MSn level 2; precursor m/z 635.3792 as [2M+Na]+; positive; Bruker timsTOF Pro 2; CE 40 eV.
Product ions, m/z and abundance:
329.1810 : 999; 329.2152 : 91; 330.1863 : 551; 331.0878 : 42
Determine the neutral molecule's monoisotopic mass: 306.1943
Formula: C17H26N2O3
Looking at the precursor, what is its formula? C34H52N4NaO6+
